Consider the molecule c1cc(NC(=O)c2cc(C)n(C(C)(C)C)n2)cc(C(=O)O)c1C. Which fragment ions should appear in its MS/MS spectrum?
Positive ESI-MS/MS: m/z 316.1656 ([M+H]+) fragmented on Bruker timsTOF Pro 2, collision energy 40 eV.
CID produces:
# m/z (Th)|Abund|Annotation
106.065|15|C7H8N+
109.040|100|C5H5N2O+
134.061|18|C8H8NO+
214.098|3|C12H12N3O+
242.093|4|C13H12N3O2+
Collision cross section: 182.5
